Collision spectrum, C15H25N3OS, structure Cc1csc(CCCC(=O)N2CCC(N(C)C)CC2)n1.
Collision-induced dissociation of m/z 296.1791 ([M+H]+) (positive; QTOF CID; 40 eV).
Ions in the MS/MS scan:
+++ (30-100%):
140.053,168.048
++ (5-30%):
84.080,112.022
